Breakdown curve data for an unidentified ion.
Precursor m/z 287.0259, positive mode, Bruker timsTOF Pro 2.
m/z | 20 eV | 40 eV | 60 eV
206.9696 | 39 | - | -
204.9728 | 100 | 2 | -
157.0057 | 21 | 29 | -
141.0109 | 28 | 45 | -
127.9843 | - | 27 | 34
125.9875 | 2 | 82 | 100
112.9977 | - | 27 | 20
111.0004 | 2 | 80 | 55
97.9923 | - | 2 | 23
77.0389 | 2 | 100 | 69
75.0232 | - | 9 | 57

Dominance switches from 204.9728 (C7H6ClO3S+) to 125.9875 (C4H2N2OS+) across the collision energy range.
ADDUCT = [M+H]+
FRAGMENTS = 204.9728 C7H6ClO3S+; 141.0109 C7H6ClO+; 125.9875 C4H2N2OS+; 111.0004 C4H3N2S+; 77.0389 C6H5+; 75.0232 C6H3+
FORMULA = C11H11ClN2O3S
SMILES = COc1cc(S(=O)(=O)n2ccc(C)n2)ccc1Cl
NAME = 1-(4-chloro-3-methoxybenzenesulfonyl)-3-methyl-1H-pyrazole
